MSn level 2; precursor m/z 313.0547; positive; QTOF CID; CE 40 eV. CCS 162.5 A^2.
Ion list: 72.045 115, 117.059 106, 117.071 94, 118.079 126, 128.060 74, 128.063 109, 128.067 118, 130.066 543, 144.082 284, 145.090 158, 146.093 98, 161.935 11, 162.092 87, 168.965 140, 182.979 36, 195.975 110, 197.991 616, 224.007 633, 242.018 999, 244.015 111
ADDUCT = [M+H]+
NEUTRAL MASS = 312.0473
PRECURSOR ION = C13H18BrN2O2+
FRAGMENTS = 242.018 C10H13BrNO+; 224.007 C10H11BrN+; 197.991 C8H9BrN+; 168.965 C7H6Br+; 145.090 C10H11N+; 144.082 C10H10N+; 130.066 C9H8N+; 118.079 C9H10+
FORMULA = C13H17BrN2O2
RDBE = 6
GROUPS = amide; primary amine; benzene ring; morpholine; aryl bromide
SMILES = C1CN(C(=O)C(C)N)CC(c2ccccc2Br)O1
NAME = (2R)-2-amino-1-[2-(2-bromophenyl)morpholin-4-yl]propan-1-one
